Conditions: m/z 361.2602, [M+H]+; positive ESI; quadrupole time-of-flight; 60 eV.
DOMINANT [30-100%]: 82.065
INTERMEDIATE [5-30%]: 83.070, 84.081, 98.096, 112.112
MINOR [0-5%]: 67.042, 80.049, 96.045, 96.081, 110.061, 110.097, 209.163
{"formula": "C20H32N4O2", "smiles": "CC1CCCN(C(=O)CN2CCC(Oc3ccnc(CN(C)C)c3)C2)C1", "name": "2-[3-({2-[(dimethylamino)methyl]pyridin-4-yl}oxy)pyrrolidin-1-yl]-1-(3-methylpiperidin-1-yl)ethan-1-one"}
